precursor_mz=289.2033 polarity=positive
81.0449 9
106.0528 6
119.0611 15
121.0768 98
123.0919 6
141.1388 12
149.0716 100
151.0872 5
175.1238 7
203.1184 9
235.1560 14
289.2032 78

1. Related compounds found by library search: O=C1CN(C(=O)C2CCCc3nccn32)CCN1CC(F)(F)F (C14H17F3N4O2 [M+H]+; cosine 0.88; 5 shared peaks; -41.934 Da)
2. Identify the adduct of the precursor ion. [M+H]+
3. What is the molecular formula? C16H24N4O
4. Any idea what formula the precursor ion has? C16H25N4O+
5. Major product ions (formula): 235.1560 C12H19N4O+, 203.1184 C12H15N2O+, 175.1238 C11H15N2+, 149.0716 C8H9N2O+, 141.1388 C8H17N2+, 121.0768 C7H9N2+, 119.0611 C7H7N2+, 81.0449 C4H5N2+
6. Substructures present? amide, tertiary amine, piperazine, imidazole
7. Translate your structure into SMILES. O=C(C1CCCc2nccn21)N1CCN(CC2CC2)CC1
8. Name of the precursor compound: 1-(cyclopropylmethyl)-4-{5H,6H,7H,8H-imidazo[1,2-a]pyridine-5-carbonyl}piperazine
9. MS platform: Bruker timsTOF Pro 2
10. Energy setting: 40 eV
11. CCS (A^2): 175.6
